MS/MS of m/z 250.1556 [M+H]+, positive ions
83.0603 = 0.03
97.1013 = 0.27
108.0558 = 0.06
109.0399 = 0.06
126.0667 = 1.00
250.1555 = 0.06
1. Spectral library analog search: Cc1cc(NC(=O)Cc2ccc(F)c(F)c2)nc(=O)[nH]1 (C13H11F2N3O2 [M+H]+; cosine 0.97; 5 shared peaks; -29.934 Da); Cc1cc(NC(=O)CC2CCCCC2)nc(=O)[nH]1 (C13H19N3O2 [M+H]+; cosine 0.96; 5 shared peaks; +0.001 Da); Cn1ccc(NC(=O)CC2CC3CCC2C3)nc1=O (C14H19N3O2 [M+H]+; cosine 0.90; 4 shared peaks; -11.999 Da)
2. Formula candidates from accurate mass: C10H20FN3O3 (-2.2 ppm), C13H19N3O2 (+2.4 ppm), C8H20ClN7 (+5.8 ppm); 5 CHNOPSFCl formulas within 10 ppm
3. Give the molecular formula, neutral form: C13H19N3O2
4. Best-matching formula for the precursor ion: C13H20N3O2+
5. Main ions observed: 126.0667 C5H8N3O+, 108.0558 C5H6N3+, 97.1013 C7H13+
6. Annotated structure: Cc1cc(NC(=O)C2CCCCCC2)nc(=O)[nH]1
7. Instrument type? Bruker timsTOF Pro 2
8. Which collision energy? stepped 20/40/60 eV
9. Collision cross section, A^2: 163.2
